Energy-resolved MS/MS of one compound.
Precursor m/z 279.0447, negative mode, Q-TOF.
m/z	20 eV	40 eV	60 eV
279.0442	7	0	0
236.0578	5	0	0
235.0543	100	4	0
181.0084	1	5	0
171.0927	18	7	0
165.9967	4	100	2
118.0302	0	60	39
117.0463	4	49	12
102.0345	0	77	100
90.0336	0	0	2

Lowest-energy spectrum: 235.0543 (C11H11N2O2S-) on top. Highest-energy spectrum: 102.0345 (C7H4N-) on top.
Identify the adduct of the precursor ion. [M-H]-. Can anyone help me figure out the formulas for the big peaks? 235.0543 C11H11N2O2S-, 165.9967 C7H4NO2S-, 102.0345 C7H4N-. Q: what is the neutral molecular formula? C12H12N2O4S. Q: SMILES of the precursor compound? N#Cc1ccc(S(=O)(=O)N2CCC(C(=O)O)C2)cc1. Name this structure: 1-(4-cyanobenzenesulfonyl)pyrrolidine-3-carboxylic acid.
